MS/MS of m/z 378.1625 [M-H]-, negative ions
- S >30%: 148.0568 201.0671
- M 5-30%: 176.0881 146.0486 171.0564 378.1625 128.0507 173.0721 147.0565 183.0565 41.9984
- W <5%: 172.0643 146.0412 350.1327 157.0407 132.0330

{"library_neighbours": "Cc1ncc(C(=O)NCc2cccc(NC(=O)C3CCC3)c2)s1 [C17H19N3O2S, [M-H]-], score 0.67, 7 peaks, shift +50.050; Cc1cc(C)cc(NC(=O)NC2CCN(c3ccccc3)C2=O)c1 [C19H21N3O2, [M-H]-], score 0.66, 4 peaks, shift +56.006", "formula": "C22H22FN3O2", "fragments": "201.0671 C11H9N2O2-, 176.0881 C11H11FN-, 148.0568 C9H7FN-", "diagnostic_ions": "41.9984 = cyanate", "rdbe": "13", "smiles": "C1N(C(=O)CCCc2ccc3[nH]c(=O)[nH]c3c2)c2cccc(F)c2C12CCC2", "instrument": "Orbitrap ID-X, MSn scans merged into one pseudo-MS2", "collision_energy": "NCE 20/40/45/60 merged"}
